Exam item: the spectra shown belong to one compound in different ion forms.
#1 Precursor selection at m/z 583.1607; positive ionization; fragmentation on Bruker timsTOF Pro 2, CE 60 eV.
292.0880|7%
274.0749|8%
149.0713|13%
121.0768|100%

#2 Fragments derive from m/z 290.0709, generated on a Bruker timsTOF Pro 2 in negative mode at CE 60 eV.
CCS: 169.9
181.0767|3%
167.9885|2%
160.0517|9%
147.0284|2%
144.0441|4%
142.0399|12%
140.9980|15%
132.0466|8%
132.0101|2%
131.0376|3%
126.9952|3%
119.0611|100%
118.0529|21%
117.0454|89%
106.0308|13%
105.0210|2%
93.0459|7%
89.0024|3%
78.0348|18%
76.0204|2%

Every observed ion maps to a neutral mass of 291.0767 from 583.1607 as [2M+H]+, 291.0782 from 290.0709 as [M-H]-.
Assigned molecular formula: C14H14ClN3O2. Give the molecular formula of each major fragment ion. from the [M-H]- precursor, 119.0611 C7H7N2-; 118.0529 C7H6N2-; 117.0454 C7H5N2-; 106.0308 C6H4NO-; 78.0348 C5H4N-. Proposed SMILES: c12cn[nH]c1CC(C(=O)Nc1ccc(O)c(Cl)c1)CC2.
